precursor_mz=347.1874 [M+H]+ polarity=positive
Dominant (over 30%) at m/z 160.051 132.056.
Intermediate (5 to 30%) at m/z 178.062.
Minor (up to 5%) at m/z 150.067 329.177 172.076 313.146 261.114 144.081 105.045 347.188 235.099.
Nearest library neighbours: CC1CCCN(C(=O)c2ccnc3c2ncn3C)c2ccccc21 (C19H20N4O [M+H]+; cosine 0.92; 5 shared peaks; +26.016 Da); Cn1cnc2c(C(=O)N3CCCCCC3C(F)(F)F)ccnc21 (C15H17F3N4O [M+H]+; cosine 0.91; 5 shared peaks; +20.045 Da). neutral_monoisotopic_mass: 346.1794. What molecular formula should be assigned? C21H22N4O. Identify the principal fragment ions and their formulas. 329.177 C21H21N4+; 172.076 C11H10NO+; 160.051 C8H6N3O+; 132.056 C7H6N3+. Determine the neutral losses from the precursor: H2O (water) to 329.177. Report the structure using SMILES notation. Cn1cnc2c(C(=O)N3c4ccccc4C4(C)CCCCC34)ccnc21. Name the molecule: (4aS,9aS)-4a-methyl-9-{3-methyl-3H-imidazo[4,5-b]pyridine-7-carbonyl}-2,3,4,4a,9,9a-hexahydro-1H-carbazole. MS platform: Bruker timsTOF Pro 2. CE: 40 eV. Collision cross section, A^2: 186.6.
